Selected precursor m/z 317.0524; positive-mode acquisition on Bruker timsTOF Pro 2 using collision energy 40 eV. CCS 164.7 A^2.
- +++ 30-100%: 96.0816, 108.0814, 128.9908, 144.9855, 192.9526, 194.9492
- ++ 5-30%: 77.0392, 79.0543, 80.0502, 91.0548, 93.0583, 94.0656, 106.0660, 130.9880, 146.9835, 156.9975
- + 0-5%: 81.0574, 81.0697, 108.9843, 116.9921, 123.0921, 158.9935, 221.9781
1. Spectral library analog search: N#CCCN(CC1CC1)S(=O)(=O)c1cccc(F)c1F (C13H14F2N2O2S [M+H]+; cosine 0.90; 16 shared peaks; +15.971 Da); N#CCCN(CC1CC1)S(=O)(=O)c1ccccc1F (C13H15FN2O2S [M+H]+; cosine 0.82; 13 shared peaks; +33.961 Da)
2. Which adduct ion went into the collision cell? [M+H]+
3. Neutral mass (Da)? 316.0449
4. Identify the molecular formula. C13H14ClFN2O2S
5. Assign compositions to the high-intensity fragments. 192.9526 C6H3ClFO2S+; 128.9908 C6H3ClF+; 96.0816 C6H10N+
6. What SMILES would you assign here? N#CCCN(CC1CC1)S(=O)(=O)c1ccc(F)cc1Cl
